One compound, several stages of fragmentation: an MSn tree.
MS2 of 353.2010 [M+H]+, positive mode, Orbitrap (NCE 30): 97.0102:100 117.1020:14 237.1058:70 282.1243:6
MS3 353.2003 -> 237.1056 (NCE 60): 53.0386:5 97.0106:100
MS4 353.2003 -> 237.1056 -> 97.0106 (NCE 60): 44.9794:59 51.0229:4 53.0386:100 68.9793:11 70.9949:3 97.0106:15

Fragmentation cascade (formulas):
C17H29N4O2S+ -(C5H12N2O)-> C12H17N2OS+ -(C7H12N2O)-> C5H5S+
Formula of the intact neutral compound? C17H28N4O2S
Resolved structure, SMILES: CC(NC(=O)NCC1CCN(Cc2cccs2)CC1)C(=O)N(C)C
Library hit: N,N-dimethyl-2-{[({1-[(thiophen-2-yl)methyl]piperidin-4-yl}methyl)carbamoyl]amino}propanamide
